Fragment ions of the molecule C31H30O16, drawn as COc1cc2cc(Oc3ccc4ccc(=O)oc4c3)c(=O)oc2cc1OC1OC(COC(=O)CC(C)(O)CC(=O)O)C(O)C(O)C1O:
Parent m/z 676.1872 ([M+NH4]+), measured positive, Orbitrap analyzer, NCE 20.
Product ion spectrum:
# over 30%
353.066
# 5 to 30%
127.039 / 145.049
# up to 5%
163.060 / 271.081
